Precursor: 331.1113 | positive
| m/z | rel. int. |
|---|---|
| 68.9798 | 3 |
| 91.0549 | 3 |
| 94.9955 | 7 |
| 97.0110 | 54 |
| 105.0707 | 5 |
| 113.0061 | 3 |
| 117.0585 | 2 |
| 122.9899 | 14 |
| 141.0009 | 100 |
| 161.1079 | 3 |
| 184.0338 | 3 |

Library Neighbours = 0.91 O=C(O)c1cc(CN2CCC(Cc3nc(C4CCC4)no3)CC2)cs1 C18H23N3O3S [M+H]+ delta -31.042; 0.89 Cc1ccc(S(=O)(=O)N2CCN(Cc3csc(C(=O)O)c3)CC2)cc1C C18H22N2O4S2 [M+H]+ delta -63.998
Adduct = [M+H]+
Neutral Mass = 330.1038
Formula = C17H18N2O3S
Precursor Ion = C17H19N2O3S+
Fragments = 141.0009 C6H5O2S+, 122.9899 C6H3OS+, 97.0110 C5H5S+
Groups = carboxylic acid; lactam; tertiary amine; benzene ring; piperazine; thiophene
Smiles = Cc1cccc(C2C(=O)NCCN2Cc2csc(C(=O)O)c2)c1
Instrument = Bruker timsTOF Pro 2
Collision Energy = 60 eV
Ccs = 181.2
